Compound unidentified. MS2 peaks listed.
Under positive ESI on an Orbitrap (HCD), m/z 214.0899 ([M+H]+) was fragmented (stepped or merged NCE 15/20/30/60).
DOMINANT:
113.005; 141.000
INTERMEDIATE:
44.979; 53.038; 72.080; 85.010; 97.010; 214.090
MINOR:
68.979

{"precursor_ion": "C10H16NO2S+", "formula": "C10H15NO2S", "rdbe": "4", "groups": "carboxylic acid; tertiary amine; thiophene", "smiles": "CCN(CC)Cc1ccc(C(=O)O)s1"}
